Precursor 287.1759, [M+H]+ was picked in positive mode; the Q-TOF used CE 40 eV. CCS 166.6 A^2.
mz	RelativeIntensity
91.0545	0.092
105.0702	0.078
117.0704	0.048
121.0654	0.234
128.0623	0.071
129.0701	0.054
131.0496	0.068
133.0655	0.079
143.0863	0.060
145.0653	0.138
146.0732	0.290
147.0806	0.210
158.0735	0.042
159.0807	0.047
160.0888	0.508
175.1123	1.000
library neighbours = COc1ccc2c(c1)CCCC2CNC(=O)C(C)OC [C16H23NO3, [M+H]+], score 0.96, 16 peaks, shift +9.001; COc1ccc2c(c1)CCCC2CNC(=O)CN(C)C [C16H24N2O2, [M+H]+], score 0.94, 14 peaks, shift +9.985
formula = C17H22N2O2
precursor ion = C17H23N2O2+
fragments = 175.1123 C12H15O+; 160.0888 C11H12O+; 147.0806 C10H11O+; 146.0732 C10H10O+; 145.0653 C10H9O+; 133.0655 C9H9O+; 121.0654 C8H9O+; 91.0545 C7H7+
smiles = COc1ccc2c(c1)CCCC2CNC(=O)C(C)(C)C#N
